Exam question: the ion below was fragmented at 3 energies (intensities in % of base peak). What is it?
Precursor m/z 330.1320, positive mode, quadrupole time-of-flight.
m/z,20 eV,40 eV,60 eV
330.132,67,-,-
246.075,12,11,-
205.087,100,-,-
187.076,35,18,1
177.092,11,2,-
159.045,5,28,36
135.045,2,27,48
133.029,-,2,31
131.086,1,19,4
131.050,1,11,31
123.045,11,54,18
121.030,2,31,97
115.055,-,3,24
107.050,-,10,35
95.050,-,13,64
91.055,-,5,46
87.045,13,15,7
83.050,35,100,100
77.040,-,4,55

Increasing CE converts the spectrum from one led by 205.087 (C12H13O3+) to one led by 83.050 (C5H7O+).
Question: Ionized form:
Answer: [M+H]+
Question: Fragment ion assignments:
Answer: 246.075 C11H11F3NO2+, 205.087 C12H13O3+, 87.045 C4H7O2+, 83.050 C5H7O+
Question: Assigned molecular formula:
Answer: C16H18F3NO3
Question: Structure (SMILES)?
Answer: O=C(c1ccccc1OCC1CCCO1)N1CC(C(F)(F)F)C1
Question: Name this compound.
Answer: 1-{2-[(oxolan-2-yl)methoxy]benzoyl}-3-(trifluoromethyl)azetidine
